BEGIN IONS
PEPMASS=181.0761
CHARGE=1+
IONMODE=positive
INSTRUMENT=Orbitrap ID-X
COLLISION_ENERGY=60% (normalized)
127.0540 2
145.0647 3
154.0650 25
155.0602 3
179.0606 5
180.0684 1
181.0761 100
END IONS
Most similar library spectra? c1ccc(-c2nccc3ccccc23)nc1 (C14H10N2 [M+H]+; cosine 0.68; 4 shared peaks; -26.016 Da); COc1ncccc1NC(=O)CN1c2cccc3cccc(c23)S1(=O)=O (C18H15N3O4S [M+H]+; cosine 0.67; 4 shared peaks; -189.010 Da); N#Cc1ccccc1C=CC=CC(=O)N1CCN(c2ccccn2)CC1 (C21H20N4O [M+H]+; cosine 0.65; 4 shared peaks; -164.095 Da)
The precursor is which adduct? [M+H]+
Formulas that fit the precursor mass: C12H8N2 (+0.4 ppm)
Suggest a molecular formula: C12H8N2
Class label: Phenanthrolines
Any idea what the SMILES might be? c1cnc2c(c1)ccc1cccnc12
Record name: 1,10-phenanthroline
